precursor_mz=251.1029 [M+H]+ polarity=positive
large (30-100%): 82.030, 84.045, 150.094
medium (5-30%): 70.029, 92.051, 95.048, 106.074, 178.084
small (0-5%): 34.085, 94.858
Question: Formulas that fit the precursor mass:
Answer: C12H14N2O4 (+1.1 ppm), C13H10N6 (-4.3 ppm), C11H19ClO4 (-6.3 ppm), C12H14F4O (-9.8 ppm); 16 CHNOPSFCl formulas within 10 ppm
Question: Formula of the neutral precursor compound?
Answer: C12H14N2O4
Question: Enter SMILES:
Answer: O=C1CCC(N2C(=O)C3CCCC3C2=O)C(=O)N1
Question: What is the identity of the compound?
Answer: 3-{1,3-dioxo-octahydrocyclopenta[c]pyrrol-2-yl}piperidine-2,6-dione
Question: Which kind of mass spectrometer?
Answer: Bruker timsTOF Pro 2
Question: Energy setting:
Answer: 60 eV
Question: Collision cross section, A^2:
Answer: 151.2
